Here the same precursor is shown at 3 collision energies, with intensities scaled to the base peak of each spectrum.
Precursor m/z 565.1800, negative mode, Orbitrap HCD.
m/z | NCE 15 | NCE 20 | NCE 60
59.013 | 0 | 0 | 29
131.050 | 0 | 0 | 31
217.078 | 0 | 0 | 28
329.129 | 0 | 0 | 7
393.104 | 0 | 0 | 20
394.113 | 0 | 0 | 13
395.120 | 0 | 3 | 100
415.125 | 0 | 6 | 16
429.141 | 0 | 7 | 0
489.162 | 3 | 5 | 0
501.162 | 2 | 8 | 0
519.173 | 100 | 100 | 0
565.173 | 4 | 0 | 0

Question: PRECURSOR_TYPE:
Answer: [M+HCOO]-
Question: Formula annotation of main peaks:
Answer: 519.173 C26H26F3N2O6-; 131.050 C9H7O-; 59.013 C2H3O2-
Question: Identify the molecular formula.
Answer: C26H27F3N2O6
Question: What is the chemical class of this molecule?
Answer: Organoheterocyclic compounds > Indoles and derivatives > N-alkylindoles
Question: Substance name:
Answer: Tezacaftor
Question: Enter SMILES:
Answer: CC(C)(CO)c1cc2cc(NC(=O)C3(c4ccc5c(c4)OC(F)(F)O5)CC3)c(F)cc2n1CC(O)CO
